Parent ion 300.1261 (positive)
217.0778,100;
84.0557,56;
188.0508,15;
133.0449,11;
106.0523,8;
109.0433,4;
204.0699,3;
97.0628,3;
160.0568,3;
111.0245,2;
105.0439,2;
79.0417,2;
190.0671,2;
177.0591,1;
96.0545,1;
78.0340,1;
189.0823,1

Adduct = [M+H]+
Candidate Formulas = C12H23F2NOS2 (-0.3 ppm), C15H14FN5O (+2.0 ppm), C14H19ClFN3O (-4.2 ppm), C16H23Cl2N (-6.5 ppm), C10H23ClN3O3P (+7.6 ppm); 30 CHNOPSFCl formulas within 10 ppm
Formula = C15H14FN5O
Precursor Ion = C15H15FN5O+
Fragments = 217.0778 C12H10FN2O+; 188.0508 C11H7FNO+; 109.0433 C7H6F+; 84.0557 C3H6N3+
Diagnostic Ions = 109.0433 = fluorobenzyl
Groups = benzene ring, pyridine, aryl fluoride
Smiles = Cn1nncc1CNc1ccc(Oc2ccc(F)cc2)cn1
Instrument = Bruker timsTOF Pro 2
Collision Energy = 40 eV
Ccs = 174.9
